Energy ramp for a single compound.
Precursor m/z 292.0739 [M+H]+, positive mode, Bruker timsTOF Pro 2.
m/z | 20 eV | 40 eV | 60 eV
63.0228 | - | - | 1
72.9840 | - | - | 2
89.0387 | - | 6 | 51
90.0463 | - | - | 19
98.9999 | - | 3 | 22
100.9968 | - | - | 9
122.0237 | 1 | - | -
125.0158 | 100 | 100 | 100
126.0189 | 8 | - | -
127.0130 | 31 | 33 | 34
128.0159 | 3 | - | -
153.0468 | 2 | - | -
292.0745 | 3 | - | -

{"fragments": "125.0158 C7H6Cl+; 90.0463 C7H6+; 89.0387 C7H5+", "formula": "C15H14ClNO3", "smiles": "CCOc1ncccc1C(=O)OCc1ccc(Cl)cc1", "name": "(4-chlorophenyl)methyl 2-ethoxypyridine-3-carboxylate"}
